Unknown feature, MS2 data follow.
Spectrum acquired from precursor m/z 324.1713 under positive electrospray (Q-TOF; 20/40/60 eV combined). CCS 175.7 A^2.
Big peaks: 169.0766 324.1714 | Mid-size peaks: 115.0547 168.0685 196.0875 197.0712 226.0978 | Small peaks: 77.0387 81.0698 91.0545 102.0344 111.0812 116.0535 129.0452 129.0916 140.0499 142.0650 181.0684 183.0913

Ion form [M+H]+; neutral M computed as 324.1713 - 1.0073 = 323.1640.
Only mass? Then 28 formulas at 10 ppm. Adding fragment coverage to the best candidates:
C19H21N3O2 +2.0 ppm, 99%
C12H18FN9O +6.8 ppm, 90%
C17H20F3N3 +9.6 ppm, 90%
The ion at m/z 197.0712 discriminates the candidates: C19H21N3O2 gives C12H9N2O+, while C17H20F3N3 offers no subformula.
Fragment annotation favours C19H21N3O2, with a +2.0 ppm error and RDBE of 11.
Sub-formulas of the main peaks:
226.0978 C13H12N3O+, loss of C6H10O
197.0712 C12H9N2O+, loss of C7H13NO
196.0875 C12H10N3+, loss of C7H12O2
169.0766 C11H9N2+, loss of C8H13NO2
168.0685 C11H8N2+, loss of C8H14NO2
Result: 2-cyclopropyl-3-[3-(oxolan-3-yl)azetidine-1-carbonyl]quinoxaline | C19H21N3O2 | O=C(c1nc2ccccc2nc1C1CC1)N1CC(C2CCOC2)C1
